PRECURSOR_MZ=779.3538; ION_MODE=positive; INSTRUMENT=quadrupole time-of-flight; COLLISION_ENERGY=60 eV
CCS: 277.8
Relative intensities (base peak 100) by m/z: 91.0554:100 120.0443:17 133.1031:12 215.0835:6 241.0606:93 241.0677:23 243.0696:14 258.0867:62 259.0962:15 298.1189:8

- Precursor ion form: [2M+H]+
- Monoisotopic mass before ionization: 389.1739
- From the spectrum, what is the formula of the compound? C23H23N3O3
- Annotated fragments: 258.0867 C13H12N3O3+; 241.0606 C13H9N2O3+; 133.1031 C10H13+; 120.0443 C7H6NO+; 91.0554 C7H7+
- Class-specific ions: 91.0554 = benzyl/tropylium
- Top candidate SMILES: CCCC(NC(=O)c1ccc(NC(=O)c2ccc(=O)[nH]c2)cc1)c1ccccc1
